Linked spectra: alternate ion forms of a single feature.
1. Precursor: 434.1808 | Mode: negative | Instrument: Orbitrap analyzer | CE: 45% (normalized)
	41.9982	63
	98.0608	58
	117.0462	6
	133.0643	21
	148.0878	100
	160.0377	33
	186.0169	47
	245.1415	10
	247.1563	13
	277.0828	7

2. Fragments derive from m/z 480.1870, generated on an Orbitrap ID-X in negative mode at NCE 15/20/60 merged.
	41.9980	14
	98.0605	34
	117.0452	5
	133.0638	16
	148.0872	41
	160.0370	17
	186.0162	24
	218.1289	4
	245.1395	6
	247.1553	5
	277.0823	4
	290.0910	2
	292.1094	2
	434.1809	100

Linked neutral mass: 435.1881 from 434.1808 as [M-H]-, 435.1888 from 480.1870 as [M+HCOO]-
formula	C21H24F3N5O2
fragments	from the [M-H]- precursor, 186.0169 C8H3F3NO-, 160.0377 C7H5F3N-, 148.0878 C8H10N3-, 98.0608 C5H8NO-, 41.9982 CNO-
smiles	c1cc(NC(=O)N2CCc3nc(CNC(=O)C4CCC4)n(C)c3C2)ccc1C(F)(F)F
